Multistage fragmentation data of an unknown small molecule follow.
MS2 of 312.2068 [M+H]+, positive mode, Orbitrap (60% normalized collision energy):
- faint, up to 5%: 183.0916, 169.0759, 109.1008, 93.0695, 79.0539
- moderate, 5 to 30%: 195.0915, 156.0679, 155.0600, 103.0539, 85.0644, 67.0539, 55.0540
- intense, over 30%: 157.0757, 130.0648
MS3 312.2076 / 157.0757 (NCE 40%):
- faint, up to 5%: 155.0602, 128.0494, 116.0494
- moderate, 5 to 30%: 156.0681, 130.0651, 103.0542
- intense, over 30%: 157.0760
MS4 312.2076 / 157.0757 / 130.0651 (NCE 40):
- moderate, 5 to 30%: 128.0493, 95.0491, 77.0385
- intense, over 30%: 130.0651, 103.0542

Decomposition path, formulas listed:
C19H26N3O+, minus C9H17NO gives C10H9N2+, minus CHN gives C9H8N+
{"formula": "C19H25N3O", "smiles": "c1ccc(-n2ccnc2)c(CNC2CCOC3(CCCC3)C2)c1"}
